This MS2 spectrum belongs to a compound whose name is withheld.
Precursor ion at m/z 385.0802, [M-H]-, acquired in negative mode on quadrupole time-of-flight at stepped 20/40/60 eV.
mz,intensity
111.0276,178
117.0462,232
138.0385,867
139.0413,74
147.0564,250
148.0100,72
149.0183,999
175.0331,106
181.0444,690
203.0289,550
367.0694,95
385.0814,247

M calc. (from [M-H]-): 385.0802 + 1.0073 = 386.0875 Da
At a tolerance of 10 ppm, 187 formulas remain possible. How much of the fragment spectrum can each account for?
C12H17F3N4O5S +0.8 ppm, 100%
C18H18N4O2S2 +0.9 ppm, 100%
C15H19FN4O3S2 -2.0 ppm, 100%
Result: C18H18N4O2S2 (+0.9 ppm, RDBE 12). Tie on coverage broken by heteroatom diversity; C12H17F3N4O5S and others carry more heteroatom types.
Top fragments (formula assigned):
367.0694 C18H15N4OS2-, loss of water (H2O)
203.0289 C10H7N2OS-, loss of C8H10N2OS
181.0444 C8H9N2OS-, loss of C10H8N2OS
149.0183 C7H5N2S-, loss of C11H12N2O2S
148.0100 C7H4N2S-, loss of C11H13N2O2S
138.0385 C7H8NS-, loss of C11H9N3O2S
117.0462 C7H5N2-, loss of C11H12N2O2S2
What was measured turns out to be CC(Sc1nc2ccccc2[nH]1)C(=O)Nc1sc2c(c1C(N)=O)CCC2, i.e. C18H18N4O2S2.
